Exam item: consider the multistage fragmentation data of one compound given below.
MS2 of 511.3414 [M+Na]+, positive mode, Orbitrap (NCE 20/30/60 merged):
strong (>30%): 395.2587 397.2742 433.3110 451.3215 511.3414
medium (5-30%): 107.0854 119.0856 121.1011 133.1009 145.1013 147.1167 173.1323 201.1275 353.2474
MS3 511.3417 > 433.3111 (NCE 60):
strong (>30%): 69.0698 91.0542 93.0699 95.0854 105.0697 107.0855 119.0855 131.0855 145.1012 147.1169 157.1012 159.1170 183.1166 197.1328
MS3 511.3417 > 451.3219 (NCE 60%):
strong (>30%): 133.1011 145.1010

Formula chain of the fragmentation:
C30H48NaO5+ -(H7NaO3)-> C30H41O2+
C30H48NaO5+ -(H5NaO2)-> C30H43O3+
- Formula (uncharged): C30H48O5
- Predicted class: Triterpenoids
- Which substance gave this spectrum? alisol F
- Molecular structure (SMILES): CC1(C)C(=O)CCC2(C)C1CCC1(C)C2C(O)CC2=C3C(C)CC(C(O)C(C)(C)O)OC3CC21C
